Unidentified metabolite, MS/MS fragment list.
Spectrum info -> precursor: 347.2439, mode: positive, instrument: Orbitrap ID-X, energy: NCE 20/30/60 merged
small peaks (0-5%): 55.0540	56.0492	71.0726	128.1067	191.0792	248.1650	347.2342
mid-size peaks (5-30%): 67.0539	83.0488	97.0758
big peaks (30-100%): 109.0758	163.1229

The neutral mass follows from [M+H]+ as 347.2439 - 1.0073 = 346.2366 Da.
We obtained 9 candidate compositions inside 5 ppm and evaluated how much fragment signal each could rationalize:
C19H30N4O2 -0.7 ppm, 99%
C12H30N10S -2.7 ppm, 94%
C12H27FN10O +3.7 ppm, 98%
Tied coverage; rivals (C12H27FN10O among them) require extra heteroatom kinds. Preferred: C19H30N4O2, -0.7 ppm, RDBE 7.
Interpreting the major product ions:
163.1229 C10H15N2+, loss of C9H16N2O2
109.0758 C6H9N2+, loss of C13H22N2O2
97.0758 C5H9N2+, loss of C14H22N2O2
83.0488 C5H7O+, loss of C14H24N4O
67.0539 C5H7+, loss of C14H24N4O2
Possible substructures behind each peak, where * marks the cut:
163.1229 *Cc1cn(C)nc1C1CCCC1
97.0758 *CN1CCN(*)CC1
67.0539 *C1CCCC1
Structure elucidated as Cn1cc(CN2CCN(C(=O)C3CCCO3)CC2)c(C2CCCC2)n1; its formula is C19H30N4O2.
